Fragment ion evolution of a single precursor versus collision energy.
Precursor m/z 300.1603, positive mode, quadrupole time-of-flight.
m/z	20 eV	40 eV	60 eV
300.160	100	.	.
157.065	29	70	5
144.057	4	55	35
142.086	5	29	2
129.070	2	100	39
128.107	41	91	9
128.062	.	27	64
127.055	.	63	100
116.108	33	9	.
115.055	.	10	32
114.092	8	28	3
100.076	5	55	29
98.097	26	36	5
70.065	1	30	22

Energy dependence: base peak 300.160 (C18H22NO3+) at low CE -> 127.055 (C10H7+) at high CE.
{"adduct": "[M+H]+", "fragments": "157.065 C11H9O+; 144.057 C10H8O+; 142.086 C7H12NO2+; 129.070 C10H9+; 128.107 C7H14NO+; 128.062 C10H8+; 127.055 C10H7+; 116.108 C6H14NO+", "formula": "C18H21NO3", "smiles": "CC1CN(C(=O)COc2ccc3ccccc3c2)CC(C)O1"}
